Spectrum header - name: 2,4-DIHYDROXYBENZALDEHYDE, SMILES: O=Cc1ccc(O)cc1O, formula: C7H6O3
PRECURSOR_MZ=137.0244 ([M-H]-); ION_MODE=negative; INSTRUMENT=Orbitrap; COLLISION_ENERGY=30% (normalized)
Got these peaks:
41.003 (6), 65.039 (14, C5H5-), 67.019 (7), 91.019 (100, C6H3O-), 93.034 (50, C6H5O-), 109.029 (31, C6H5O2-), 135.009 (95), 137.024 (86, C7H5O3-)
